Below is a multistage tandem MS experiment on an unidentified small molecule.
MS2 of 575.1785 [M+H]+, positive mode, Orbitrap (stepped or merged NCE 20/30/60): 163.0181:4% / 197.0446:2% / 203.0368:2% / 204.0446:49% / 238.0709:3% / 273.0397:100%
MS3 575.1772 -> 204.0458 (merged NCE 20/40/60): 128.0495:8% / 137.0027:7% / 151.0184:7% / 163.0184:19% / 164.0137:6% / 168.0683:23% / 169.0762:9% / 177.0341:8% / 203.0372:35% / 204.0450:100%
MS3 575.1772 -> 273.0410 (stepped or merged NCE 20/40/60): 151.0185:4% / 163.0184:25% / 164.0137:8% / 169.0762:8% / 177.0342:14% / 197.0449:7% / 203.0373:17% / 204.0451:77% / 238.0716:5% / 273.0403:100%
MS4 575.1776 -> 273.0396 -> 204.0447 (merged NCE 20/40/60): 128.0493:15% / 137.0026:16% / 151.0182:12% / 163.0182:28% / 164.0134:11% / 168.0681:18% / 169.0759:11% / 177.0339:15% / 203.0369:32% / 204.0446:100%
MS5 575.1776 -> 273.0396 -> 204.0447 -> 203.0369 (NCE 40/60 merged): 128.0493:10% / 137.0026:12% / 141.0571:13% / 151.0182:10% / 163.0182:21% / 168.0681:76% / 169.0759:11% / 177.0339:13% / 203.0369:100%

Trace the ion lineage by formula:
C27H27ClF3N6O3+ -(C15H18N4O3)-> C12H9ClF3N2+ -(CF3)-> C11H9ClN2+ -(H)-> C11H8ClN2+
Question: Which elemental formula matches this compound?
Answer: C27H26ClF3N6O3
Question: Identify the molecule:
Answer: Telotristat ethyl
Question: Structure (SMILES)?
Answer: CCOC(=O)C(N)Cc1ccc(-c2cc(OC(c3ccc(Cl)cc3-n3ccc(C)n3)C(F)(F)F)nc(N)n2)cc1
